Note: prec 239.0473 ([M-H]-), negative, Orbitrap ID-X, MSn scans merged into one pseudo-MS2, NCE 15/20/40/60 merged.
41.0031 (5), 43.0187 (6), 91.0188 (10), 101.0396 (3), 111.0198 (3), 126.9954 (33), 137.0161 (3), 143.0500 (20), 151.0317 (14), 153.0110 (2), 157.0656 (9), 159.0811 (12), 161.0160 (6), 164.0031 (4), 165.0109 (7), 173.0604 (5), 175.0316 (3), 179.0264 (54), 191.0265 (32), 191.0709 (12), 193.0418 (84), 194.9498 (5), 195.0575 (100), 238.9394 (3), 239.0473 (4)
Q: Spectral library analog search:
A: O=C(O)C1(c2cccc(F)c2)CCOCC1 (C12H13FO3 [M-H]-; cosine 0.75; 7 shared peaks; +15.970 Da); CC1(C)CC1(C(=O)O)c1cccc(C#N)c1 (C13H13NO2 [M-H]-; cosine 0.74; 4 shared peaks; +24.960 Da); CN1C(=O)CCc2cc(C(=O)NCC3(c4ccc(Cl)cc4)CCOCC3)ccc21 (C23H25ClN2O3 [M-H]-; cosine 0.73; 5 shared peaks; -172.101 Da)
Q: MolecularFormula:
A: C12H13ClO3
Q: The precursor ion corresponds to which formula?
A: C12H12ClO3-
Q: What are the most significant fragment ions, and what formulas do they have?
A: 195.0575 C11H12ClO-, 193.0418 C11H10ClO-, 179.0264 C10H8ClO-
Q: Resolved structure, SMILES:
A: O=C(O)C1(c2ccc(Cl)cc2)CCOCC1
